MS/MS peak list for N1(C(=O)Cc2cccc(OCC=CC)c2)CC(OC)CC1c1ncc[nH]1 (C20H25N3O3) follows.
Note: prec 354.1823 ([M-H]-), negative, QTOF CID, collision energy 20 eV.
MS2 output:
| mass | intensity |
| ---: | ---: |
| 134.072 | 129 |
| 166.098 | 999 |
| 187.076 | 50 |
| 268.110 | 33 |
| 300.136 | 55 |
| 322.156 | 80 |
| 354.183 | 216 |
CCS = 186.4
